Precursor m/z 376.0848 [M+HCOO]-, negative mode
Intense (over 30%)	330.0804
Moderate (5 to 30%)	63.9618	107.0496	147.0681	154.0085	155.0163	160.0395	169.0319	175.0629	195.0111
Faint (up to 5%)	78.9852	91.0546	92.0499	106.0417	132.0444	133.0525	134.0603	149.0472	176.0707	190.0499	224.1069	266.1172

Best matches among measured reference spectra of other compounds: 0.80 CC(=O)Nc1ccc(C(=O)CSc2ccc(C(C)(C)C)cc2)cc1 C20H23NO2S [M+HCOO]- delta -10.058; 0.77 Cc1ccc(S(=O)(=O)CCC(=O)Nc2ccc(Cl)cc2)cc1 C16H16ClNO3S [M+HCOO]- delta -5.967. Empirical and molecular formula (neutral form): C17H17NO4S. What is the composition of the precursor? C18H18NO6S-. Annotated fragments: 195.0111 C9H7O3S-, 169.0319 C8H9O2S-, 160.0395 C9H6NO2-, 155.0163 C7H7O2S-, 154.0085 C7H6O2S-, 147.0681 C9H9NO-, 107.0496 C7H7O-, 63.9618 O2S-. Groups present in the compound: amide, sulfone, ketone, benzene ring. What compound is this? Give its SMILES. CC(=O)Nc1ccc(C(=O)CS(=O)(=O)c2ccc(C)cc2)cc1. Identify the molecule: N-(4-{2-[(4-methylphenyl)sulfonyl]acetyl}phenyl)acetamide. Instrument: Orbitrap ID-X. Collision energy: merged NCE 15/20/60.
